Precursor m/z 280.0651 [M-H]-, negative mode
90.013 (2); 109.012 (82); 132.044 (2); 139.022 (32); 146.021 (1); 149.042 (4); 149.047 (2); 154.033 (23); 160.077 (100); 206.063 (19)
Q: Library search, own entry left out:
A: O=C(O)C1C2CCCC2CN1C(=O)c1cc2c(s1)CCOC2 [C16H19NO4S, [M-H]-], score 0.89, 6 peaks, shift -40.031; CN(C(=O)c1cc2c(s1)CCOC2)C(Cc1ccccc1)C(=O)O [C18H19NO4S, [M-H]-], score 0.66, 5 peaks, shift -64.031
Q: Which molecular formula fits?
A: C13H15NO4S
Q: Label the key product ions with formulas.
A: 154.033 C7H8NOS-, 139.022 C7H7OS-, 109.012 C6H5S-
Q: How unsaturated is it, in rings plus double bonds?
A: 7
Q: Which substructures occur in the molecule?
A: carboxylic acid, amide, pyrrolidine, thiophene
Q: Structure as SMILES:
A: O=C(O)C1CCCN1C(=O)c1cc2c(s1)CCOC2
Q: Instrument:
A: Bruker timsTOF Pro 2
Q: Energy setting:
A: 40 eV
Q: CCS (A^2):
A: 168.6
